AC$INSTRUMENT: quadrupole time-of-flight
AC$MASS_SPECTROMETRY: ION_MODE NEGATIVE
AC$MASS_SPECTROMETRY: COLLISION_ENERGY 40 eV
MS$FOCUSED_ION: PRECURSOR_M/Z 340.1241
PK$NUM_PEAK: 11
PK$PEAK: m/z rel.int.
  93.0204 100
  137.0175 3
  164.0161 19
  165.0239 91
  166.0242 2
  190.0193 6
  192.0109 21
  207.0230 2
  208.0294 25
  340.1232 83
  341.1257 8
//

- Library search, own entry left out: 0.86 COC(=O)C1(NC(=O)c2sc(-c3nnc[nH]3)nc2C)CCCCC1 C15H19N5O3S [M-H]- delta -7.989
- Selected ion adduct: [M-H]-
- Neutral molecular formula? C17H19N5OS
- Label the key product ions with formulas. 208.0294 C7H6N5OS-, 192.0109 C7H4N4OS-, 165.0239 C6H5N4S-
- Which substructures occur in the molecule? amide; benzene ring; thiazole
- Write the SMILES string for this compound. Cc1ccc(C)c(C(C)NC(=O)c2sc(-c3nnc[nH]3)nc2C)c1
- Give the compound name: N-[1-(2,5-dimethylphenyl)ethyl]-4-methyl-2-(4H-1,2,4-triazol-3-yl)-1,3-thiazole-5-carboxamide
